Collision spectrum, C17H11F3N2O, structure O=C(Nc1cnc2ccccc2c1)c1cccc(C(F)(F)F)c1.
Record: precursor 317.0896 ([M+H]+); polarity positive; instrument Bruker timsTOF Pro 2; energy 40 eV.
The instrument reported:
117.0577	31
128.0499	10	C9H6N+
144.0685	47	C9H8N2+
145.0261	25	C7H4F3+
146.0605	84
171.0557	26	C10H7N2O+
173.0214	74	C8H4F3O+
277.0771	18	C17H10FN2O+
295.0679	9
296.0750	11	C17H10F2N2O+
297.0825	21	C17H11F2N2O+
317.0903	100	C17H12F3N2O+
CCS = 173.8
